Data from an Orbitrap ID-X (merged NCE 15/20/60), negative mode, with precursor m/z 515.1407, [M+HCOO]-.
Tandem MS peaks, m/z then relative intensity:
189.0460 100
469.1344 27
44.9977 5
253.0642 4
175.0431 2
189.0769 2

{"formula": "C23H23FN4O4S", "groups": "amide; sulfonamide; benzene ring; pyrrolidine; aryl fluoride", "smiles": "O=C(NCCn1nc(-c2ccc(F)cc2)ccc1=O)c1ccc(S(=O)(=O)N2CCCC2)cc1"}
